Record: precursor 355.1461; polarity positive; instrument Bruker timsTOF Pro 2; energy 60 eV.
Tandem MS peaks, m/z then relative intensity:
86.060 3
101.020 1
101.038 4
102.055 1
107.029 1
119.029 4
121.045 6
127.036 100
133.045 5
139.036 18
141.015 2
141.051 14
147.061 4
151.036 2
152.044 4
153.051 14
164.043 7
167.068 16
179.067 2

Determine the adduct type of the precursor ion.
[M+H]+
Identify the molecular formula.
C17H20F2N2O4
Assigned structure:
NC(=O)C1(O)CCN(C(=O)C2(c3ccc(F)cc3F)CCOCC2)C1
